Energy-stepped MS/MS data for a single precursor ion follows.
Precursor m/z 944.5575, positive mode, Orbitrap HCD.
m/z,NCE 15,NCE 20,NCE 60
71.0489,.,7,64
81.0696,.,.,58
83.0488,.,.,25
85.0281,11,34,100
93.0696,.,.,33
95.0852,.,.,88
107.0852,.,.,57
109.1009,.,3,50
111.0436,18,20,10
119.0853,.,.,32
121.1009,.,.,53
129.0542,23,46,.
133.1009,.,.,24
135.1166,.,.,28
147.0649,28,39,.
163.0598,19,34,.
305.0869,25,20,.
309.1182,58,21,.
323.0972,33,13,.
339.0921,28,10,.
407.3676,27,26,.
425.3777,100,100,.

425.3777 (C30H49O+) dominates at low energy and 85.0281 (C4H5O2+) at high energy.
Give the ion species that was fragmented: [M+NH4]+. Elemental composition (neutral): C48H78O17. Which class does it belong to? Prenol lipids / Terpene glycosides. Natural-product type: Terpenoids / Triterpenoids. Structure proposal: CC1OC(OC2C(OC3C(OC4CCC5(C)C(CCC6(C)C5CC=C5C7CC(C)(C)CC(O)C7(C)CCC56C)C4(C)C)OC(C(=O)O)C(O)C3O)OC(CO)C(O)C2O)C(O)C(O)C1O.
